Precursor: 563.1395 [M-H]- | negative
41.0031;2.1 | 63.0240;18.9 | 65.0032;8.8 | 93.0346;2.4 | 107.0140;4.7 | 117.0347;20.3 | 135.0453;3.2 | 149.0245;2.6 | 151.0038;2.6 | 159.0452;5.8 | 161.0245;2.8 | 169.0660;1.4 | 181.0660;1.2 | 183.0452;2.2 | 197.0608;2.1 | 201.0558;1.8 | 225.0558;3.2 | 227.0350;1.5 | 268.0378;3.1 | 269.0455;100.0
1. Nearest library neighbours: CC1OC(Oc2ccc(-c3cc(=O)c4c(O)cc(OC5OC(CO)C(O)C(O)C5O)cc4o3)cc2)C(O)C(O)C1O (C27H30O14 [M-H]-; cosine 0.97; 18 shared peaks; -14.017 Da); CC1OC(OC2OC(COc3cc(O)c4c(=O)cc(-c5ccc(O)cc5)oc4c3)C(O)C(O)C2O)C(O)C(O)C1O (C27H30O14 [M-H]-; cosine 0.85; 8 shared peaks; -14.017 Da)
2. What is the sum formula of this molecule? C26H28O14
3. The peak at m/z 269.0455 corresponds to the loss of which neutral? C11H18O9
4. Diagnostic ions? 151.0038 = flavonoid A-ring RDA ion (1,3A-)
5. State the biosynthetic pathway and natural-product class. Shikimates and Phenylpropanoids; Flavonoids
6. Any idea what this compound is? apiin
7. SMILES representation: O=c1cc(-c2ccc(O)cc2)oc2cc(OC3OC(CO)C(O)C(O)C3OC3OCC(O)(CO)C3O)cc(O)c12
8. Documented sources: Petroselinum crispum, Linum salsoloides, Limonium axillare and others
9. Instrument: Orbitrap ID-X, MSn scans merged into one pseudo-MS2
10. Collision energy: stepped or merged NCE 20/40/45/60
